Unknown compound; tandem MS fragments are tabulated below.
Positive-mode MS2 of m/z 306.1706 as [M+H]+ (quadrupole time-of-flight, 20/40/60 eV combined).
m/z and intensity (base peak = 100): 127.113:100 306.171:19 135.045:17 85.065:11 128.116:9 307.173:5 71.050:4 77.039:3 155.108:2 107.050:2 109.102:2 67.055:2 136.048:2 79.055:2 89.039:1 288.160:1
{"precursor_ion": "C17H24NO4+", "fragments": "135.045 C8H7O2+; 127.113 C8H15O+; 85.065 C5H9O+; 77.039 C6H5+; 71.050 C4H7O+", "formula": "C17H23NO4", "rdbe": "7", "smiles": "CC(C)(C(=O)NCc1cccc(C(=O)O)c1)C1CCCCO1"}
